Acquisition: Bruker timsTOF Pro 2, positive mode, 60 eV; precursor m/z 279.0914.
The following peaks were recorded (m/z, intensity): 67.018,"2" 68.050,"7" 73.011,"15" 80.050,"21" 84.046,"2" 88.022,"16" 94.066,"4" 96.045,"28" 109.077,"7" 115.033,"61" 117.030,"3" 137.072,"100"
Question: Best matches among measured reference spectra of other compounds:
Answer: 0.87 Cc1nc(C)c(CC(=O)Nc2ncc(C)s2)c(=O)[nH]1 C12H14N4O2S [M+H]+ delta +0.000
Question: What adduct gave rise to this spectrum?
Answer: [M+H]+
Question: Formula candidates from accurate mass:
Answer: C12H14N4O2S (+1.4 ppm), C9H12F6N2O (-4.5 ppm), C13H15N2O3P (+7.5 ppm), C8H14N4O7 (-7.6 ppm), C14H12F2N2O2 (-9.2 ppm); 35 CHNOPSFCl formulas within 10 ppm
Question: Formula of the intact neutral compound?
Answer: C12H14N4O2S
Question: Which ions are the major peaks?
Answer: 137.072 C7H9N2O+, 115.033 C4H7N2S+, 109.077 C6H9N2+
Question: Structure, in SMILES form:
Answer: Cc1csc(NC(=O)Cc2c(C)nc(C)[nH]c2=O)n1
